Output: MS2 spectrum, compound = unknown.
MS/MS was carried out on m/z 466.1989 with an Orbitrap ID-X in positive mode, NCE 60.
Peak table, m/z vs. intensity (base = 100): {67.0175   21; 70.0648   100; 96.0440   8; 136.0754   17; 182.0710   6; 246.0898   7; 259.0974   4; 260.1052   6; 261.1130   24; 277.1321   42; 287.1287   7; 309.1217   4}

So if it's [M+H]+, the molecule itself is 466.1989 - 1.0073 = 465.1916 Da.
Candidates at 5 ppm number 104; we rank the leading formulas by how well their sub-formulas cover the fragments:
C23H32NO7P 0.0 ppm, 100%
C24H32ClNO6 -0.4 ppm, 100%
C26H23N7O2 +0.6 ppm, 100%
Candidate C26H23N7O2 preferred (+0.6 ppm, RDBE 19); candidates such as C23H32NO7P achieve the same coverage only with more heteroatom kinds.
With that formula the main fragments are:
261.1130 C16H13N4+, loss of C10H11N3O2
259.0974 C16H11N4+, loss of C10H13N3O2
136.0754 C8H10NO+, loss of C18H14N6O
96.0440 C5H6NO+, loss of C21H18N6O
70.0648 C4H8N+, loss of C22H16N6O2; pyrrolinium (proline/pyrrolidine immonium)
67.0175 C4H3O+, loss of C22H21N7O
Fragments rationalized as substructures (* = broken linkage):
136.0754 *C1CCCN1C(=O)C#CC
70.0648 *C1CCCN1*
67.0175 *C(=O)C#CC
The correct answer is Acalabrutinib, C26H23N7O2, SMILES CC#CC(=O)N1CCCC1c1nc(-c2ccc(C(=O)Nc3ccccn3)cc2)c2c(N)nccn12.
